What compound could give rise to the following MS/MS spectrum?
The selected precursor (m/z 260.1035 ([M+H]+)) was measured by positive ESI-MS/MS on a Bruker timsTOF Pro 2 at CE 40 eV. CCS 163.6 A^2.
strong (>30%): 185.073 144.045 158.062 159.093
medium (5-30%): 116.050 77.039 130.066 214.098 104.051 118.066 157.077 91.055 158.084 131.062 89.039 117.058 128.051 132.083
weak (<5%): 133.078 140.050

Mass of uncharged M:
259.0957
Formula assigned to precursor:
C13H14N3O3+
Which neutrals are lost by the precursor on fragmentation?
CH2O2 (formic acid (or H2O + CO)) to 214.098, C2H5NO2 (glycine) to 185.073
Elemental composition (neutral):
C13H13N3O3
Key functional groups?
carboxylic acid; amide; benzene ring; pyrazole
Compound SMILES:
Cc1nn(-c2ccccc2)cc1C(=O)NCC(=O)O
